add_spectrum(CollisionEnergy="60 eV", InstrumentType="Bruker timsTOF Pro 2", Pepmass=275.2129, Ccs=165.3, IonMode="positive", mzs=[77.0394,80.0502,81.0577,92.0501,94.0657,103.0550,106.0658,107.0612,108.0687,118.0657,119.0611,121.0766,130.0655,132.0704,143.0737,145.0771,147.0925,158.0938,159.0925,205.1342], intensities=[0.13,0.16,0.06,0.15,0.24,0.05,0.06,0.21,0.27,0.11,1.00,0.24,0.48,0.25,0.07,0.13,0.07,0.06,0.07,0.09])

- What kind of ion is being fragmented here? [M+H]+
- what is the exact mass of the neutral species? 274.2045
- Proposed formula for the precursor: C17H27N2O+
- Give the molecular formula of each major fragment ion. 132.0704 C8H8N2+; 130.0655 C9H8N+; 121.0766 C7H9N2+; 119.0611 C7H7N2+; 108.0687 C6H8N2+
- Note: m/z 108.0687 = C6H8N2+
- Neutral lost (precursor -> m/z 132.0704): C9H19O
- Identify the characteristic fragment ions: 77.0394 = phenyl
- What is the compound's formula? C17H26N2O
- Note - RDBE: 6
- Key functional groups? alcohol; aniline nitrogen; benzene ring; piperidine; prenyl
- Tentative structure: C(CNc1ccccc1N1CCC(CO)CC1)=C(C)C
- State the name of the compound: (1-{2-[(3-methylbut-2-en-1-yl)amino]phenyl}piperidin-4-yl)methanol
